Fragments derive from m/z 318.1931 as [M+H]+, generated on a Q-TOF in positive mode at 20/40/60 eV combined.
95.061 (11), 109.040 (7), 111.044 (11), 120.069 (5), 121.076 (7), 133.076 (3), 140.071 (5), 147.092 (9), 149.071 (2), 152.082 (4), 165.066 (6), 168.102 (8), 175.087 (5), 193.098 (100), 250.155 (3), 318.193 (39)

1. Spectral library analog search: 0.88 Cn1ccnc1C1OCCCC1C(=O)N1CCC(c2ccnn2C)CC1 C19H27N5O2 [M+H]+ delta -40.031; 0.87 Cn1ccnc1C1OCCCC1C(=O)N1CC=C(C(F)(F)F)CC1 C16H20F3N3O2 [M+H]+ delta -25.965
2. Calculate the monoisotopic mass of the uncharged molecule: 317.1852
3. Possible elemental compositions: C16H23N5O2 (+2.0 ppm), C14H28N3O3P (-3.2 ppm), C13H27N5O2S (-8.6 ppm); 15 CHNOPSFCl formulas within 10 ppm
4. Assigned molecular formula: C16H23N5O2
5. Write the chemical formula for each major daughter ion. 193.098 C10H13N2O2+; 111.044 C6H7O2+; 95.061 C5H7N2+
6. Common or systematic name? (2R,3R)-N-methyl-2-(1-methyl-1H-imidazol-2-yl)-N-[2-(1H-pyrazol-1-yl)ethyl]oxane-3-carboxamide
7. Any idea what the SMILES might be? CN(CCn1cccn1)C(=O)C1CCCOC1c1nccn1C
